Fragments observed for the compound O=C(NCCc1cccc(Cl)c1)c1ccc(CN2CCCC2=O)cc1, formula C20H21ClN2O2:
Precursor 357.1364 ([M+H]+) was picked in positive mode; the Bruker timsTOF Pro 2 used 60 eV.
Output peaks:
below 5% | 98.061 [C5H8NO+],105.033 [C7H5O+],107.049 [C7H7O+],119.073 [C8H9N+],139.031 [C8H8Cl+],165.070,178.078,179.086,180.093,202.087 [C12H12NO2+]
5-30% | 77.039 [C6H5+],79.054 [C6H7+],89.039 [C7H5+],103.054 [C8H7+],134.060 [C8H8NO+],174.091 [C11H12NO+]
above 30% of base peak | 90.047 [C7H6+],106.065 [C7H8N+],118.042
CCS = 190.8
